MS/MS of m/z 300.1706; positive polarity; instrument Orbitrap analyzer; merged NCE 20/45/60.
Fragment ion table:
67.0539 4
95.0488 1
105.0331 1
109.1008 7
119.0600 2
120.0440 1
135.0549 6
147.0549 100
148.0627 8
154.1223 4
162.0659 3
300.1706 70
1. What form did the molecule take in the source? [M+H]+
2. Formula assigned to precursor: C17H22N3O2+
3. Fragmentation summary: 162.0659 C8H8N3O+; 154.1223 C9H16NO+; 148.0627 C8H8N2O+; 147.0549 C8H7N2O+; 135.0549 C7H7N2O+; 109.1008 C8H13+; 67.0539 C5H7+
4. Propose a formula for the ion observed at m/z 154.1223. C9H16NO+
5. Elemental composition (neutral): C17H21N3O2
6. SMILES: CC1(C(=O)NCc2ccc3oc(N)nc3c2)CC2CCC1C2
